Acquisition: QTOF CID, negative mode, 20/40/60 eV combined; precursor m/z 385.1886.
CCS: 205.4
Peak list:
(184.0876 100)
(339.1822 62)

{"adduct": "[M+HCOO]-", "neutral_mass": "340.1899", "precursor_ion": "C20H25N4O4-", "fragments": "339.1822 C19H23N4O2-, 184.0876 C11H10N3-", "neutral_losses": "CH2O2 (formic acid from the adduct) to 339.1822", "formula": "C19H24N4O2", "rdbe": "10", "groups": "urea; benzene ring; pyrimidine", "smiles": "c1cc(NC(=O)NCCC2CCCCO2)ccc1-c1nccc(C)n1"}
